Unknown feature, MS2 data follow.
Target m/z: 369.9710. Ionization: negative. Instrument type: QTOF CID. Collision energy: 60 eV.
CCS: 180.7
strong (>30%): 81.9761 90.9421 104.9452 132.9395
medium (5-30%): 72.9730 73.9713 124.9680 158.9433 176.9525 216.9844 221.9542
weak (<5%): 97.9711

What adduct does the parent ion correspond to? [M-H]-. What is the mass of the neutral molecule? 370.9777. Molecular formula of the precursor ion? C11H8ClF3N3O2S2-. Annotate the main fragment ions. 216.9844 C7H6ClN2O2S-, 176.9525 C4H2ClN2O2S-, 81.9761 C3NS-. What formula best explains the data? C11H9ClF3N3O2S2. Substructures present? amide, phenol, thiazole, trifluoromethyl, aryl chloride. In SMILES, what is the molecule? CC(C)(NC(=O)c1snc(O)c1Cl)c1nc(C(F)(F)F)cs1.
